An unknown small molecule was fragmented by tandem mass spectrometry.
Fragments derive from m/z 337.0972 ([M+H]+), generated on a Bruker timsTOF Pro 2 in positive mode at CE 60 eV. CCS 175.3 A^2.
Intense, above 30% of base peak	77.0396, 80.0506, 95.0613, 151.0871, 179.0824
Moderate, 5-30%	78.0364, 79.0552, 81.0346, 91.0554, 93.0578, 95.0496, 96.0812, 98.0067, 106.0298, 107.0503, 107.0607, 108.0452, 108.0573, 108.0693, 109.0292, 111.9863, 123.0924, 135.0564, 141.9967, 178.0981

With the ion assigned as [M+H]+, the free molecule has mass 337.0972 - 1.0073 = 336.0899.
Accurate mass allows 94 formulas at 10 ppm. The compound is C14H16N4O4S (+2.1 ppm, 9 rings plus double bonds).
Explained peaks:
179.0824 C9H11N2O2+, loss of C5H6N2O2S
151.0871 C8H11N2O+, loss of C6H6N2O3S
141.9967 C5H4NO2S+, loss of C9H13N3O2
123.0924 C7H11N2+, loss of C7H6N2O4S
111.9863 C4H2NOS+, loss of C10H15N3O3
108.0452 C6H6NO+, loss of C8H11N3O3S
95.0613 C5H7N2+, loss of C9H10N2O4S
In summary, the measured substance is CCc1n[nH]c(=O)c(C(=O)NCc2nc(C(=O)O)cs2)c1CC, of composition C14H16N4O4S.
